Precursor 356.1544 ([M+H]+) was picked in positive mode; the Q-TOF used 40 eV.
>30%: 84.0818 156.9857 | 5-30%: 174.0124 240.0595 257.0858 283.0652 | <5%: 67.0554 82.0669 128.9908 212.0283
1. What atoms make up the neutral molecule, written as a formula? C17H23ClFN3O2
2. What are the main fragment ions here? 283.0652 C13H13ClFN2O2+, 257.0858 C12H15ClFN2O+, 240.0595 C12H12ClFNO+, 174.0124 C7H6ClFNO+, 156.9857 C7H3ClFO+, 128.9908 C6H3ClF+, 84.0818 C5H10N+
3. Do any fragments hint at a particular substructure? 84.0818 = tetrahydropyridinium (piperidine type)
4. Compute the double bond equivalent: 7
5. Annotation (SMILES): CC(C)(C)NC(=O)N1CCC(NC(=O)c2ccc(F)c(Cl)c2)CC1
6. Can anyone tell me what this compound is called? N-tert-butyl-4-(3-chloro-4-fluorobenzamido)piperidine-1-carboxamide
